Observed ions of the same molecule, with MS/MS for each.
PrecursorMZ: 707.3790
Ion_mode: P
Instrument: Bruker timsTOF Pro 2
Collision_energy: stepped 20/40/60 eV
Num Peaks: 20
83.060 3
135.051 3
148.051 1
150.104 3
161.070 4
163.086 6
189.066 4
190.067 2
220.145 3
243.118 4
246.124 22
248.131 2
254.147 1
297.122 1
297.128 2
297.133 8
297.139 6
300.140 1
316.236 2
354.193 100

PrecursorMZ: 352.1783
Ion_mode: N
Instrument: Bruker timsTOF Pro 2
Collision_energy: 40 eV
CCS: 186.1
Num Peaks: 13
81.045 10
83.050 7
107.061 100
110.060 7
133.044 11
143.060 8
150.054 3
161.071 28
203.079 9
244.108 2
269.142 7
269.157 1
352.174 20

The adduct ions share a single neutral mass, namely 353.1859 from 707.3790 as [2M+H]+; 353.1856 from 352.1783 as [M-H]-.
FORMULA: C19H23N5O2
FRAGMENTS: from the [2M+H]+ precursor, 354.193 C19H24N5O2+, 246.124 C13H16N3O2+, 189.066 C10H9N2O2+, 163.086 C9H11N2O+, 161.070 C9H9N2O+
SMILES: c1cn(C)c(C2C(C(=O)Nc3cccnc3C)CCC(=O)N2C2CC2)n1
